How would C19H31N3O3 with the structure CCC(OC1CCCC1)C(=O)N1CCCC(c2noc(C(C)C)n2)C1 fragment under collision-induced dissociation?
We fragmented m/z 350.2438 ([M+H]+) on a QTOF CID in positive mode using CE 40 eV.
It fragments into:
mzs: [109.076, 126.103, 127.087, 149.108, 152.083, 166.135, 167.119, 194.130, 196.145, 222.125, 236.176]
intensities: [9, 100, 6, 3, 5, 2, 4, 2, 90, 11, 3]
ion: ["C6H9N2+", "C6H12N3+", "C6H11N2O+", "C9H13N2+", "C7H10N3O+", "C9H16N3+", "C9H15N2O+", "C10H16N3O+", "C10H18N3O+", "C11H16N3O2+", "C13H22N3O+"]
